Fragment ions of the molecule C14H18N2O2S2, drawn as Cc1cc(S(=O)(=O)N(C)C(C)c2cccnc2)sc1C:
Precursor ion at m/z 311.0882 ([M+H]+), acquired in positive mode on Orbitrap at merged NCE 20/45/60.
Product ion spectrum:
m/z 58.0649; 7.1 / 68.0492; 3.2 / 79.0414; 5.1 / 80.0492; 12.2 / 93.0570; 2.9 / 94.0648; 7.7 / 104.0492; 3.0 / 106.0648; 26.5 / 107.0726; 15.8 / 108.0804; 19.5 / 121.0757; 100.0 / 135.0914; 5.9 / 136.0992; 2.7 / 174.9882; 3.4 / 311.0883; 67.4
